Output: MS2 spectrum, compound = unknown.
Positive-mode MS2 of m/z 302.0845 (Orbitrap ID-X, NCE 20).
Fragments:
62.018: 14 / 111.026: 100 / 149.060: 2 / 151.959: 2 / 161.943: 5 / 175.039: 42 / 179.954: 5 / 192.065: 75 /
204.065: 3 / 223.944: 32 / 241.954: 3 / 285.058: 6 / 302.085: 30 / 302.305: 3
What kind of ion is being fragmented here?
[M+H]+
Which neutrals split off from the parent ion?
H3N (ammonia) to 285.058
What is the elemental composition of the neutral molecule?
C16H15NO3S
Structure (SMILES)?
COc1cccc2cc(C(=O)NCCc3ccsc3)oc12
